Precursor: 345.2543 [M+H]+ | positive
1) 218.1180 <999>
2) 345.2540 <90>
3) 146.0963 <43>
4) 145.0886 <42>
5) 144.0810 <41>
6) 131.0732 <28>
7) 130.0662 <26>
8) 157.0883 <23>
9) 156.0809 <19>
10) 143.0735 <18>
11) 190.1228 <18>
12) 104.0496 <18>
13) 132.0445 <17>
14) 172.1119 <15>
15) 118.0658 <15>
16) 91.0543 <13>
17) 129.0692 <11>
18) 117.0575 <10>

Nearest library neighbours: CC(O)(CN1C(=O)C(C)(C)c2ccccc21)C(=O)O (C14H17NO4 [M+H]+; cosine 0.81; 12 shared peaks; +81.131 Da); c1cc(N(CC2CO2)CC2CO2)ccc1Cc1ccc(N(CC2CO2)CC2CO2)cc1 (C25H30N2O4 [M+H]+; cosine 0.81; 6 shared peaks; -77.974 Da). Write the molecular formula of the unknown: C21H32N2O2. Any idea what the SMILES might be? CC(C)CCN(C(=O)c1ccc(N2CCC(C(C)O)C2)cc1)C1CC1. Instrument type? Bruker timsTOF Pro 2. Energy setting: 20/40/60 eV combined. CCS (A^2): 194.8.
